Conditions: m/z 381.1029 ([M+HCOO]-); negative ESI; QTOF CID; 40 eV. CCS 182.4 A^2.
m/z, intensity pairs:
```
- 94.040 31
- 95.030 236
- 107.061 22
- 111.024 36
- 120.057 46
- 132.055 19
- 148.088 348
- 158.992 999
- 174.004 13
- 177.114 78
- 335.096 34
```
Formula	C15H17FN4O2S
Name	N-[1-(3-fluorobenzenesulfonyl)piperidin-4-yl]pyridazin-3-amine
Smiles	O=S(=O)(c1cccc(F)c1)N1CCC(Nc2cccnn2)CC1
